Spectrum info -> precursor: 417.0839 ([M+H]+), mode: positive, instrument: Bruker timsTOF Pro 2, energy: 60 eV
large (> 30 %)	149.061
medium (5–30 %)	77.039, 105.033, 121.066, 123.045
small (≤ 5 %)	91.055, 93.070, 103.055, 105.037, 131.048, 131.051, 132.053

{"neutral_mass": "416.0751", "precursor_ion": "C18H17ClF3N2O4+", "fragments": "105.033 C7H5O+; 77.039 C6H5+", "diagnostic_ions": "77.039 = phenyl", "formula": "C18H16ClF3N2O4", "rdbe": "10", "groups": "amide; benzene ring; pyridine; trifluoromethyl; aryl chloride", "smiles": "CN(Cc1ccc2c(c1)OCCO2)C(=O)Cn1cc(C(F)(F)F)cc(Cl)c1=O"}
